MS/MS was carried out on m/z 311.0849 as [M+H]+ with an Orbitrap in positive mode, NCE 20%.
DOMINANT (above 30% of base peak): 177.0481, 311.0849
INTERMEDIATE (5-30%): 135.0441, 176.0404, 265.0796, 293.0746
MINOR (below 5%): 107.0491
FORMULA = C17H14N2O2S
SMILES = Cc1nnc(SC(C(=O)O)c2ccccc2)c2ccccc12
